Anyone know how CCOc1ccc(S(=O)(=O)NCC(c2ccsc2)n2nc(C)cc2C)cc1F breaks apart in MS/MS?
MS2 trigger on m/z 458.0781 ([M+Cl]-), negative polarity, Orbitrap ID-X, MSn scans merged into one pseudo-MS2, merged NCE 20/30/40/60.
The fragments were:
142.044: 100, 95.061: 98 C5H7N2-, 57.976: 69, 422.101: 53 C19H21FN3O3S2-, 191.064: 41, 218.029: 36 C8H9FNO3S-, 125.028: 24, 82.996: 21 C4H3S-, 141.036: 18, 110.072: 17, 188.990: 14, 201.998: 14 C7H5FNO3S-
